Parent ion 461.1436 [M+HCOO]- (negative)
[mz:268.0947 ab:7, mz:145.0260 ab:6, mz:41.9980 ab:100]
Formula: C21H19F3N4O2
Diagnostic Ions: 41.9980 = cyanate
Smiles: O=C(NC1(c2nc(-c3ccncc3)no2)CCCCC1)c1ccc(C(F)(F)F)cc1
Instrument: Orbitrap ID-X
Collision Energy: 60% (normalized)
